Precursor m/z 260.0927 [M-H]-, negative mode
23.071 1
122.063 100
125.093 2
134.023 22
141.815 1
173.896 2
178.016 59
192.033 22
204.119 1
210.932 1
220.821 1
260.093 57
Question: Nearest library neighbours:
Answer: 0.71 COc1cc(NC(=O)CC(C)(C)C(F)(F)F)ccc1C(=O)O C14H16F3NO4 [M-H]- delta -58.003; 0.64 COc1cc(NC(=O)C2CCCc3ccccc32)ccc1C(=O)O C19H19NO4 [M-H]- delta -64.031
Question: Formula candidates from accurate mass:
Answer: C14H15NO4 (-0.5 ppm), C6H17ClFN5O3 (-1.6 ppm), C7H15N7O2S (-3.1 ppm), C9H18F3NO2S (-4.1 ppm); 18 CHNOPSFCl formulas within 10 ppm
Question: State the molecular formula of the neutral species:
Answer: C14H15NO4
Question: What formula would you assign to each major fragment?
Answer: 192.033 C9H6NO4-; 178.016 C8H4NO4-; 122.063 C7H8NO-
Question: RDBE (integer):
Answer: 8
Question: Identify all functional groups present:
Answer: carboxylic acid, amide, methoxy, benzene ring
Question: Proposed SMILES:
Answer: COc1cc(NC(=O)C2CC=CC2)ccc1C(=O)O
Question: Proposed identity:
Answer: 4-(cyclopent-3-ene-1-amido)-2-methoxybenzoic acid
Question: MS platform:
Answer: Bruker timsTOF Pro 2
Question: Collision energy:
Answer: stepped 20/40/60 eV
Question: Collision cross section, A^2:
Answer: 181.7
